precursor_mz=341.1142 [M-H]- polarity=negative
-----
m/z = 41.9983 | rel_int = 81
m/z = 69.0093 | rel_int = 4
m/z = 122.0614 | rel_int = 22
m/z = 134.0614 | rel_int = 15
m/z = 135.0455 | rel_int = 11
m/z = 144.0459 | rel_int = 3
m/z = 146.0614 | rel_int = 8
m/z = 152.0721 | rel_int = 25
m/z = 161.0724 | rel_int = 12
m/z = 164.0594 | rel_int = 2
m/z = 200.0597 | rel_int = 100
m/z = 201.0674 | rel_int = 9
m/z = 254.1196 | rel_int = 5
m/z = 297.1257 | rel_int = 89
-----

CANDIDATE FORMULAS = C18H18N2O5 (-0.3 ppm), C11H21ClF2N6S (+2.9 ppm), C15H25ClF2O2S (-5.0 ppm); 37 CHNOPSFCl formulas within 5 ppm
FORMULA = C18H18N2O5
FRAGMENTS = 297.1257 C17H17N2O3-, 200.0597 C11H8N2O2-, 41.9983 CNO-
DIAGNOSTIC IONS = 41.9983 = cyanate
SMILES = O=C(NC(C(=O)O)c1ccc2c(c1)CCO2)c1noc2c1CCCC2
INSTRUMENT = Orbitrap ID-X
COLLISION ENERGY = 20% (normalized)
